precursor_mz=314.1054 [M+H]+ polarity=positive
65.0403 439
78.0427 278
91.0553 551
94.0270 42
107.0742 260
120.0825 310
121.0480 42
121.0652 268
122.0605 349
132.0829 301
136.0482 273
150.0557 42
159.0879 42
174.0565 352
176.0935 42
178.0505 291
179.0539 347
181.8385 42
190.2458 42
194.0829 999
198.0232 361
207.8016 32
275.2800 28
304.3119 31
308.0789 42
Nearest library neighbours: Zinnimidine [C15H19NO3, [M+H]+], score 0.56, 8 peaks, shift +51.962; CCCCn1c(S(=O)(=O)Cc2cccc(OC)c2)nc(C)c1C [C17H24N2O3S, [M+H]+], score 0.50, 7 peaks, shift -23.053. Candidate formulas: C14H19NO5S (-0.9 ppm), C9H18Cl2FN7 (-1.1 ppm), C11H20FNO6S (-4.5 ppm); 46 CHNOPSFCl formulas within 10 ppm. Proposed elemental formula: C14H19NO5S. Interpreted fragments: 198.0232 C8H8NO3S+, 178.0505 C9H8NO3+, 174.0565 C10H8NO2+, 150.0557 C8H8NO2+, 122.0605 C7H8NO+, 121.0652 C8H9O+, 107.0742 C7H9N+, 91.0553 C7H7+. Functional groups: carboxylic acid; amide; sulfone; benzene ring. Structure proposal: OC(=O)c1ccc(NC(=O)CS(=O)(=O)C(C)(C)C)cc1C. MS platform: Bruker timsTOF Pro 2. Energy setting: 20/40/60 eV combined. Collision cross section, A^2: 245.1.
